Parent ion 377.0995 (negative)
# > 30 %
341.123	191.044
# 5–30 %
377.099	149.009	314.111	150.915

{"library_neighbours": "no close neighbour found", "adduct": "[M+Cl]-", "formula": "C15H17F3N4O2", "neutral_losses": "ClH (hydrogen chloride) to 341.123", "smiles": "CC(C(=O)NC1(C#N)CCCCC1)n1nc(C(F)(F)F)ccc1=O", "name": "N-(1-cyanocyclohexyl)-2-[6-oxo-3-(trifluoromethyl)-1,6-dihydropyridazin-1-yl]propanamide", "instrument": "Orbitrap ID-X, MSn scans merged into one pseudo-MS2", "collision_energy": "stepped or merged NCE 15/20/40/60"}
